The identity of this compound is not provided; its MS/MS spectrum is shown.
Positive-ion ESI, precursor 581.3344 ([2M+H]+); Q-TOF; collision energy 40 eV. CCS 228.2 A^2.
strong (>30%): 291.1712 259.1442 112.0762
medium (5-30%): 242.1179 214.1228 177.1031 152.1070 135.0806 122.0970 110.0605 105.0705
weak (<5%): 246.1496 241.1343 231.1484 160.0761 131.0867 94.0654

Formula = C16H22N2O3
Smiles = COCc1cccc(CNC(=O)C2CC3OCCC3N2)c1
Name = rac-(3aR,5R,6aR)-N-{[3-(methoxymethyl)phenyl]methyl}-hexahydro-2H-furo[3,2-b]pyrrole-5-carboxamide
